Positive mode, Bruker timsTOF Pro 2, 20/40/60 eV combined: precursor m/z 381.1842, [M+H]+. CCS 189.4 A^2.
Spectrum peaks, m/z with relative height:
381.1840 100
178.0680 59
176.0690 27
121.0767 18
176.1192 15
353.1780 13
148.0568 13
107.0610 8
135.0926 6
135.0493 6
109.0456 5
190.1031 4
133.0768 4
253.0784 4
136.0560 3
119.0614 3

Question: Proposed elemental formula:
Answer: C20H21FN6O
Question: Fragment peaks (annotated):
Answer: 176.0690 C8H8N4O+, 109.0456 C7H6F+
Question: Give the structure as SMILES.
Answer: n1ccccc1N1CCCN(C(=O)c2cn(-c3ccc(F)cc3C)nn2)CC1
Question: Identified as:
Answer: 1-[1-(4-fluoro-2-methylphenyl)-1H-1,2,3-triazole-4-carbonyl]-4-(pyridin-2-yl)-1,4-diazepane
